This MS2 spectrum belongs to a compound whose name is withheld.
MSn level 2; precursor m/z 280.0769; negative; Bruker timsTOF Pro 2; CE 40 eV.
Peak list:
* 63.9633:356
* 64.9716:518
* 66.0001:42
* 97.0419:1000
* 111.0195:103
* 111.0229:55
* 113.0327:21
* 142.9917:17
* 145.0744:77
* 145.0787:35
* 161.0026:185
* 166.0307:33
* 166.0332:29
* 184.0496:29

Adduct [M-H]- -> M = 280.0769 + 1.0073 = 281.0842 Da
The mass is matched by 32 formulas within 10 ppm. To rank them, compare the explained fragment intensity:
C9H16FN3O4S -1.3 ppm, 99%
C12H15N3O3S +2.7 ppm, 98%
C9H19N3O3S2 -9.3 ppm, 95%
C10H20NO4PS -3.2 ppm, 93%
C12H15N3O3S and C9H16FN3O4S tie on the fragments. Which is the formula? C12H15N3O3S (+2.7 ppm, RDBE 7).
With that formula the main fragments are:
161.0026 C4H5N2O3S-, loss of C8H9N
97.0419 C4H5N2O-, loss of C8H9NO2S
66.0001 C3NO-, loss of C9H14N2O2S
64.9716 HO2S-, loss of C12H13N3O
63.9633 O2S-, loss of C12H14N3O
Annotated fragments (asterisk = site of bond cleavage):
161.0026 *S(=O)(=O)c1c(N)noc1C
97.0419 *c1c(N)noc1C
So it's Cc1ccc(CNS(=O)(=O)c2c(N)noc2C)cc1, which fits C12H15N3O3S.
